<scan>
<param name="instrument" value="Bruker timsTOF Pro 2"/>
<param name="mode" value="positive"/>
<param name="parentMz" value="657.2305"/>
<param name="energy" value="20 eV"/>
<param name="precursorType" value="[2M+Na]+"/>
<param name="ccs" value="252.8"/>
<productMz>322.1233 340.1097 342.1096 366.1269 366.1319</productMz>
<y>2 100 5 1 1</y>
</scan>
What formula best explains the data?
C16H19N3O2S
Rings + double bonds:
9
